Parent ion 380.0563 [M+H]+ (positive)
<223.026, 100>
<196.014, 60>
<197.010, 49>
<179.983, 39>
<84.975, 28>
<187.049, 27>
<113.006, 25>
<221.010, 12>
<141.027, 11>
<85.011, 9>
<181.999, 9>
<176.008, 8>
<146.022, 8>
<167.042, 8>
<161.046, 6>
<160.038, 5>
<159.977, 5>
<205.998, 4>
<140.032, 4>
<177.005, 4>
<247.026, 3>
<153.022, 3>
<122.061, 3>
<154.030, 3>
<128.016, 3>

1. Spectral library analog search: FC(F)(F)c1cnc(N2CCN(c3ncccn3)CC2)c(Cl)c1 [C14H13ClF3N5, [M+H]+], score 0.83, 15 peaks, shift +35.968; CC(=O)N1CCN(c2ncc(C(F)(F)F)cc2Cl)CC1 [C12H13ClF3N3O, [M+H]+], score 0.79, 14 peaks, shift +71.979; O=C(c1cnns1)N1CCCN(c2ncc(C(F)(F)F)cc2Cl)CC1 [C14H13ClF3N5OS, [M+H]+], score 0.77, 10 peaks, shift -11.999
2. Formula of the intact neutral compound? C13H13ClF3N5OS
3. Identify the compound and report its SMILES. CCc1nnsc1C(=O)NCCNc1ncc(C(F)(F)F)cc1Cl
4. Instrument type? Bruker timsTOF Pro 2
5. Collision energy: 60 eV
6. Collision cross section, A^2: 184.5
